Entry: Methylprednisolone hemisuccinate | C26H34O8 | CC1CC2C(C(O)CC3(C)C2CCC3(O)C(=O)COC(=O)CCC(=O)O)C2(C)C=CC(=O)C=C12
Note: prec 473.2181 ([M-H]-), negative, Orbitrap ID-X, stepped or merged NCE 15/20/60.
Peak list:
Peak m/z	norm. int.
125.0602	11
135.0811	5
159.0445	5
186.0678	5
201.0915	5
281.1530	2
294.1248	31
309.1482	28
325.1790	2
341.1752	2
343.1899	100
373.2008	8
473.2162	2
